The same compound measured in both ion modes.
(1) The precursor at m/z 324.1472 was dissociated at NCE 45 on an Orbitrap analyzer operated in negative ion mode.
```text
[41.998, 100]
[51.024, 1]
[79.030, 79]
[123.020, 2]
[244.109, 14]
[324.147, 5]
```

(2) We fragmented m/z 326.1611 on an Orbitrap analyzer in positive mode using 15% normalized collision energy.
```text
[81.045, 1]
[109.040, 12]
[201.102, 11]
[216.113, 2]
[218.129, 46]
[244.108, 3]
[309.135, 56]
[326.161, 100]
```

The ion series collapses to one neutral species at 325.1545 from 324.1472 as [M-H]-, 325.1538 from 326.1611 as [M+H]+.
Candidate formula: C17H19N5O2. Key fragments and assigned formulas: from the [M+H]+ precursor, 309.135 C17H17N4O2+; 244.108 C13H14N3O2+; 218.129 C12H16N3O+; 201.102 C12H13N2O+; 109.040 C5H5N2O+. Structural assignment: NC(=O)c1ccc(N2CCCCC2)c(NC(=O)c2ccnnc2)c1.
